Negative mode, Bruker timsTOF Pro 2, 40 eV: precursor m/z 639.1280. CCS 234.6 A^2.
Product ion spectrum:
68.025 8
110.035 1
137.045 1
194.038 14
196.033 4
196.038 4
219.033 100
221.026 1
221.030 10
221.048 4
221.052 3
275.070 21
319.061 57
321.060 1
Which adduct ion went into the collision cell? [2M-H]-
What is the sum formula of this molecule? C14H13ClN4O3
Common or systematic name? 2-{3-[2-(2-chlorophenyl)cyclopropaneamido]-1H-1,2,4-triazol-1-yl}acetic acid
Structure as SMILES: O=C(O)Cn1cnc(NC(=O)C2CC2c2ccccc2Cl)n1
